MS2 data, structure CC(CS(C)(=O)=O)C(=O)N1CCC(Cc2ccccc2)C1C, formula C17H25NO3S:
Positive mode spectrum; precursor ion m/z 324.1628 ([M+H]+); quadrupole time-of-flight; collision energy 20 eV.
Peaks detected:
(324.1636, 100)
(149.0273, 50)
(176.1440, 32)
(178.0539, 18)
(166.0539, 14)
(159.1176, 14)
(117.0705, 10)
(244.1709, 4)
(69.0343, 4)
(91.0547, 3)
